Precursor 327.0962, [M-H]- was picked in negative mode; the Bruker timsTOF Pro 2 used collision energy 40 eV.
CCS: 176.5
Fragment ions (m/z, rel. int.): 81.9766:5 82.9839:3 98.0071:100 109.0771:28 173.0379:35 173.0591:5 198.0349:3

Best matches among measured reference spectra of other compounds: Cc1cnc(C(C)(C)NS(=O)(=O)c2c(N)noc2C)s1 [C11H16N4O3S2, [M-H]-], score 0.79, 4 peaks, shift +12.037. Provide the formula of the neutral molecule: C13H20N4O2S2. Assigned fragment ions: 198.0349 C7H8N3O2S-, 173.0379 C6H9N2O2S-, 109.0771 C6H9N2-, 98.0071 C4H4NS-, 81.9766 C3NS-. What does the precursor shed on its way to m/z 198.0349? C6H11NS. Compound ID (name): N-[1-(5-methyl-1,3-thiazol-2-yl)propyl]-1-(propan-2-yl)-1H-pyrazole-4-sulfonamide. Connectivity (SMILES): CCC(NS(=O)(=O)c1cnn(C(C)C)c1)c1ncc(C)s1.
